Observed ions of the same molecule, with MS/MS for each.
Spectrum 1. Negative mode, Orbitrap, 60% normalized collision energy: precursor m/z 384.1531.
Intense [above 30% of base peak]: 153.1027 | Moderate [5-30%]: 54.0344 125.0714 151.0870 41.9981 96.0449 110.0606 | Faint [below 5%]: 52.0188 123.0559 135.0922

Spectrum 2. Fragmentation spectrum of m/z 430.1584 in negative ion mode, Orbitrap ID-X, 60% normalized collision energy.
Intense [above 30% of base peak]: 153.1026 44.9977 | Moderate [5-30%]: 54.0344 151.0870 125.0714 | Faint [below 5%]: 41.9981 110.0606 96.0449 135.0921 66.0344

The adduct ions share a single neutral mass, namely 385.1604 from 384.1531 as [M-H]-; 385.1602 from 430.1584 as [M+HCOO]-.
1. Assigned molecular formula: C18H22F3N3O3
2. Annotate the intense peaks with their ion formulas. from the [M+HCOO]- precursor, 153.1026 C8H13N2O-, 151.0870 C8H11N2O-, 125.0714 C6H9N2O-, 54.0344 C3H4N-, 41.9981 CNO-
3. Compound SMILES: O=C(NC1CC1)C1CCCN1C(=O)NCCc1ccc(OC(F)(F)F)cc1
